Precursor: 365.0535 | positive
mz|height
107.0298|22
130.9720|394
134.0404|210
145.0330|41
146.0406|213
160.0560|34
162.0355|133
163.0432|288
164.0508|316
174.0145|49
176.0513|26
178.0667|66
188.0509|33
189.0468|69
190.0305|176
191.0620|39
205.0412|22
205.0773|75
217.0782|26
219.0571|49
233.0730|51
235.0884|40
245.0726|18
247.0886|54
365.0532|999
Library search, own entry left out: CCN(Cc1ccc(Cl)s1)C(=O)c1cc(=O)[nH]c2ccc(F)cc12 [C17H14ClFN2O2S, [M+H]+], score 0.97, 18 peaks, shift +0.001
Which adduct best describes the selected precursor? [M+H]+
Provide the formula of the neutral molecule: C17H14ClFN2O2S
Composition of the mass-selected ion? C17H15ClFN2O2S+
Major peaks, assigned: 190.0305 C10H5FNO2+; 164.0508 C9H7FNO+; 146.0406 C9H5FN+; 134.0404 C8H5FN+; 130.9720 C5H4ClS+
Molecule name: N-[(5-chlorothiophen-2-yl)methyl]-N-ethyl-7-fluoro-2-oxo-1,2-dihydroquinoline-4-carboxamide
What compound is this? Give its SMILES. CCN(Cc1ccc(Cl)s1)C(=O)c1cc(=O)[nH]c2cc(F)ccc12
MS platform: Bruker timsTOF Pro 2
Energy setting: 20/40/60 eV combined
CCS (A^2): 181.0
